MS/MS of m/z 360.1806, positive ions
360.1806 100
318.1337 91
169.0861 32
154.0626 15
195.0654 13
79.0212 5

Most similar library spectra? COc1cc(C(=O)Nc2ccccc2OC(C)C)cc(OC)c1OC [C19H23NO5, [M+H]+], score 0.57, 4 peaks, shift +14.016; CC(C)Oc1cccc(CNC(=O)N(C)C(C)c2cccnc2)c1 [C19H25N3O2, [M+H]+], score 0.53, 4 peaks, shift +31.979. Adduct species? [M+H]+. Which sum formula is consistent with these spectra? C20H25NO5. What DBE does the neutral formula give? 9. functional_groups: amide; phenol; methoxy; benzene ring. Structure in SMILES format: c1(OC)cc(C(=O)Nc2cc(C)c(O)cc2C(C)C)cc(OC)c1OC. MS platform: Orbitrap ID-X. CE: NCE 20%.
